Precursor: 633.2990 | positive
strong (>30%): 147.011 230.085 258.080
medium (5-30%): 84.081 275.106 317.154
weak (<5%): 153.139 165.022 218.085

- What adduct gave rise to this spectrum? [2M+H]+
- What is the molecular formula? C14H24N2O4S
- Please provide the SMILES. CC(C)N1C(=O)CN(C(=O)C2(S(C)(=O)=O)CC2)CC1(C)C
- Instrument: Bruker timsTOF Pro 2
- Energy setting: 60 eV
- Collision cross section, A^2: 235.1
